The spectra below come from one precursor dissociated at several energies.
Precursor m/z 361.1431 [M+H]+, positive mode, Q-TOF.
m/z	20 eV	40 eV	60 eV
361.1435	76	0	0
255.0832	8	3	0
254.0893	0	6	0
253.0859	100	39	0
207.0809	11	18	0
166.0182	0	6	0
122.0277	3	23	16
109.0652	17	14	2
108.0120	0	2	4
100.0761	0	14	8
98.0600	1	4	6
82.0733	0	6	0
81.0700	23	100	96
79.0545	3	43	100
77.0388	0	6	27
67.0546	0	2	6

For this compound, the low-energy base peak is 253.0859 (C8H17N2O5S+) and the high-energy base peak is 79.0545 (C6H7+).
What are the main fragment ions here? 253.0859 C8H17N2O5S+, 122.0277 C3H8NO2S+, 109.0652 C7H9O+, 100.0761 C5H10NO+, 81.0700 C6H9+, 79.0545 C6H7+, 77.0388 C6H5+
Molecular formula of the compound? C15H24N2O6S
Give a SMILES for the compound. CS(=O)(=O)N(CC(=O)O)CC1CN(C(=O)C2CC2C2CC2)CCO1
